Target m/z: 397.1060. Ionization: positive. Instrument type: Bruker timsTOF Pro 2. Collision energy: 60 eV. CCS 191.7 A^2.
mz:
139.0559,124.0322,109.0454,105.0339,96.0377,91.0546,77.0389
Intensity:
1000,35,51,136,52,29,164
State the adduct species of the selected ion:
[M+H]+
What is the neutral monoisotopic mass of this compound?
396.0978
Give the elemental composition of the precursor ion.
C18H22FN2O3S2+
Dominant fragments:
139.0559 C8H8FO+; 124.0322 C7H5FO+; 109.0454 C7H6F+; 105.0339 C7H5O+; 96.0377 C6H5F+; 77.0389 C6H5+
What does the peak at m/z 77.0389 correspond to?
C6H5+
Assign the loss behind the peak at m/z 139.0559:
C10H14N2O2S2
Motif-indicating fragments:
109.0454 = fluorobenzyl, 91.0546 = benzyl/tropylium, 77.0389 = phenyl
What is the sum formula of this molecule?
C18H21FN2O3S2
Total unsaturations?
9
Substructure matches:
methoxy; sulfonamide; thioether; benzene ring; pyridine; piperidine; aryl fluoride
Putative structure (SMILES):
COc1ccc(CSc2ccc(S(=O)(=O)N3CCCCC3)cn2)cc1F
